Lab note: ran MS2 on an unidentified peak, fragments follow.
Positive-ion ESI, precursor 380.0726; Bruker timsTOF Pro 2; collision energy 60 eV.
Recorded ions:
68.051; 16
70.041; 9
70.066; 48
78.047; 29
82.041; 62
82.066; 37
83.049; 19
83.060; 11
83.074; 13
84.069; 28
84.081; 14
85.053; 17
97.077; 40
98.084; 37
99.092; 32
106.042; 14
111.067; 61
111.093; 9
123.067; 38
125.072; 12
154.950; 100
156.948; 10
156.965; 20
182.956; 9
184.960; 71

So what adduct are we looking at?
[M+H]+
Which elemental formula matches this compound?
C15H18BrN5O2
SMILES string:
O=C(COc1ccc(Br)cc1)N1CCN(Cc2nc[nH]n2)CC1
